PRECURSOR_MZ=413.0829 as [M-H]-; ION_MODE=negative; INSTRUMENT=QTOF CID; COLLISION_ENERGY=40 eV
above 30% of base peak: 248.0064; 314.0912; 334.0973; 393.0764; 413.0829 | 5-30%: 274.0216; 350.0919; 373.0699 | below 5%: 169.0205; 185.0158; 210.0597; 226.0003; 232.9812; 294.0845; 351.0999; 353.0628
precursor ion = C15H20F3N2O4S2-
formula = C15H21F3N2O4S2
smiles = CS(=O)(=O)c1ccc(NC2CCCN(CC(F)(F)F)C2)c(S(C)(=O)=O)c1
